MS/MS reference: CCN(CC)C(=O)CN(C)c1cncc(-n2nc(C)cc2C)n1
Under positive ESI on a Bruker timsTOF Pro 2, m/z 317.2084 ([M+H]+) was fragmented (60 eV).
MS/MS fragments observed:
202.110 25 C10H12N5+
173.083 59 C9H9N4+
146.072 38
121.077 37
109.077 100 C6H9N2+
105.045 30 C6H5N2+
81.046 42 C4H5N2+
